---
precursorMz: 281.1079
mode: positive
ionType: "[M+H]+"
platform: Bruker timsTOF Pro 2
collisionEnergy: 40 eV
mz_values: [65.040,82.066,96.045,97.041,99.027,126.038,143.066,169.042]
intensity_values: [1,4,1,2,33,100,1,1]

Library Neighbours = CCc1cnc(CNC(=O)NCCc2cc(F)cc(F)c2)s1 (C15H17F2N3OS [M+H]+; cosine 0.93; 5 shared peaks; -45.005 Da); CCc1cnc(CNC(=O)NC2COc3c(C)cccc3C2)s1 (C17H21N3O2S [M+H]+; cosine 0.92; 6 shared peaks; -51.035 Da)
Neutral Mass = 280.0994
Formula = C12H16N4O2S
Precursor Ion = C12H17N4O2S+
Fragments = 126.038 C6H8NS+
Name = 1-(3,5-dimethyl-1,2-oxazol-4-yl)-3-[(5-ethyl-1,3-thiazol-2-yl)methyl]urea
Smiles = c1(C)onc(C)c1NC(=O)NCc1ncc(CC)s1
